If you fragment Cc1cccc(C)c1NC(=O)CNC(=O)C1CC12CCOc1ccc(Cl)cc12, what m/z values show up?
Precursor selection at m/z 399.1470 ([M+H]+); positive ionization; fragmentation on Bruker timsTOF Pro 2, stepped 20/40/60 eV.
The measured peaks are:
122.097 = 520; 158.073 = 314; 165.011 = 244; 179.118 = 193; 193.042 = 320; 221.037 = 1000; 250.063 = 691; 278.058 = 304
Ion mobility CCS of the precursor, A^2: 202.6
